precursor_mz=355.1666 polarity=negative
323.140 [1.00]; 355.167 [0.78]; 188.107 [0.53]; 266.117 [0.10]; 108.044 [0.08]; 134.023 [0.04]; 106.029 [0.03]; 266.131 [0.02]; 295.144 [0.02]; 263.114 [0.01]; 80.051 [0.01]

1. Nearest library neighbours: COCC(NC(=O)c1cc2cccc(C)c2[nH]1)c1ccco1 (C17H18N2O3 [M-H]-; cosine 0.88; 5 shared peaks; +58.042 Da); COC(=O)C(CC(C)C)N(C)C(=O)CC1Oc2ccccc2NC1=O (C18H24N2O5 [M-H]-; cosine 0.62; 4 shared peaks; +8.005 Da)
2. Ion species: [M-H]-
3. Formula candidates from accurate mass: C20H24N2O4 (+0.8 ppm), C19H29ClO4 (-4.4 ppm), C14H33N2O2PS2 (+5.0 ppm), C18H23F3N2O2 (+7.6 ppm); 58 CHNOPSFCl formulas within 10 ppm
4. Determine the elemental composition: C20H24N2O4
5. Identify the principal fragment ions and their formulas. 323.140 C19H19N2O3-; 266.117 C17H16NO2-; 188.107 C12H14NO-; 134.023 C7H4NO2-; 108.044 C6H6NO-
6. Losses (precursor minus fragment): CH4O (methanol) to 323.140
7. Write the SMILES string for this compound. c1(C2(CNC(=O)c3ccn(C)c(=O)c3)CCOCC2)ccccc1OC
8. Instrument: Bruker timsTOF Pro 2
9. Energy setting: stepped 20/40/60 eV
10. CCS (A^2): 189.8
